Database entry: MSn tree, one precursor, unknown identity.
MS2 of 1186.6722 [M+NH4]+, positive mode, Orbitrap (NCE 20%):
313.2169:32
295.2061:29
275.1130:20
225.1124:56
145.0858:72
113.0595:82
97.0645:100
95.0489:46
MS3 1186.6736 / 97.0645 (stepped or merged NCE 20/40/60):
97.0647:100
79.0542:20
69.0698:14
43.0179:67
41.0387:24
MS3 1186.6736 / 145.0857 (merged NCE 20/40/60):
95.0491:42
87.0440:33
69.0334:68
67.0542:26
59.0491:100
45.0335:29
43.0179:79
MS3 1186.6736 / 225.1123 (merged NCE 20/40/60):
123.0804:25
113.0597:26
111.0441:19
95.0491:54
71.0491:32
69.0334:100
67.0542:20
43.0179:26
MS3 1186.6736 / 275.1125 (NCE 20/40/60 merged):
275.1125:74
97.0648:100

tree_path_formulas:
C60H100NO22+, minus C54H91NO21 gives C6H9O+
C60H100NO22+, minus C48H81NO15 gives C12H19O7+
{"formula": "C60H96O22", "class": "Lipids and lipid-like molecules / Steroids and steroid derivatives", "smiles": "CC=C(C)C(=O)OC1CC2C(CC=C3CC(OC4CC(OC)C(OC5CC(OC)C(OC6CC(OC)C(OC7CC(OC)C(OC8OC(CO)C(O)C(O)C8O)C(C)O7)C(C)O6)C(C)O5)C(C)O4)CCC32C)C2(O)CCC(C(C)=O)C12C", "name": "Hoodigoside I"}
